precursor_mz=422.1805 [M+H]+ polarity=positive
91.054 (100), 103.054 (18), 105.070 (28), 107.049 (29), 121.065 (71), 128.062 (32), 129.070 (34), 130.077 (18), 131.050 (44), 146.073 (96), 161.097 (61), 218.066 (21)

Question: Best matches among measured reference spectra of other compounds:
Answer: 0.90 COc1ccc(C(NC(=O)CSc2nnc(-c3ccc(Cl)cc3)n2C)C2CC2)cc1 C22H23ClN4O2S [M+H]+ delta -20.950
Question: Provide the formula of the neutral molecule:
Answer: C20H22F3N5O2
Question: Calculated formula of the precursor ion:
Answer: C20H23F3N5O2+
Question: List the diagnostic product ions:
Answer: 91.054 = benzyl/tropylium
Question: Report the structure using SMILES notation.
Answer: CCOc1cc(CN2CCCC2c2cccc(OC)c2)nc2nc(C(F)(F)F)nn12
Question: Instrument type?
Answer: Bruker timsTOF Pro 2
Question: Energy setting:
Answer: 60 eV
Question: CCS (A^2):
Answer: 189.1
